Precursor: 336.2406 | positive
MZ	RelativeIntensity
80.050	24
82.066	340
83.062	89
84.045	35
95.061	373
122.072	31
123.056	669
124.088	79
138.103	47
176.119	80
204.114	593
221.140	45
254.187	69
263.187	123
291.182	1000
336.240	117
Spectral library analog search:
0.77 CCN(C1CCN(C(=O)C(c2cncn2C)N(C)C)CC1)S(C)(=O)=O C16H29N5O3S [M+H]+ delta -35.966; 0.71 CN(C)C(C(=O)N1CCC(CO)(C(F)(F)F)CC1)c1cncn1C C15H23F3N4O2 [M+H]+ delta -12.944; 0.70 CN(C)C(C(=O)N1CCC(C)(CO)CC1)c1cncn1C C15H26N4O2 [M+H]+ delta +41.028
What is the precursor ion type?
[M+H]+
Which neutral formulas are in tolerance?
C14H30FN5O3 (+0.2 ppm), C17H29N5O2 (+3.6 ppm), C12H27F2N9 (-7.2 ppm); 10 CHNOPSFCl formulas within 10 ppm
Formula:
C17H29N5O2
What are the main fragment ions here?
291.182 C15H23N4O2+; 263.187 C14H23N4O+; 204.114 C11H14N3O+; 176.119 C10H14N3+; 123.056 C6H7N2O+; 95.061 C5H7N2+; 83.062 C4H7N2+; 82.066 C5H8N+
Annotated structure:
CC(C)C(=O)NC1CCN(C(=O)C(c2cncn2C)N(C)C)CC1
Molecule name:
N-{1-[2-(dimethylamino)-2-(1-methyl-1H-imidazol-5-yl)acetyl]piperidin-4-yl}-2-methylpropanamide
Which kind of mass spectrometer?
Bruker timsTOF Pro 2
Collision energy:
20/40/60 eV combined
CCS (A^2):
182.1
